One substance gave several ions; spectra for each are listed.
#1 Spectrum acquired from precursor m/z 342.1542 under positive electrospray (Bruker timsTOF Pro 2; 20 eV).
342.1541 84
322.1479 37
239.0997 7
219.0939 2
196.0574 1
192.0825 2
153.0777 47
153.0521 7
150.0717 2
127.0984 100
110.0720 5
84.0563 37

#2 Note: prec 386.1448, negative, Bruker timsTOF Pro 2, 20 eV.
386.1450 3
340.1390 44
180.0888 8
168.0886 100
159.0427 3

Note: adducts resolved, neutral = 341.1469 from 342.1542 as [M+H]+; 341.1466 from 386.1448 as [M+HCOO]-.
Which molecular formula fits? C15H18F3N5O
What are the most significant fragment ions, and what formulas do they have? from the [M+HCOO]- precursor, 340.1390 C15H17F3N5O-, 180.0888 C7H10N5O-, 168.0886 C6H10N5O-
Translate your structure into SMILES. CC(NC(=O)NCCc1ccc(C(F)(F)F)cc1)c1nncn1C
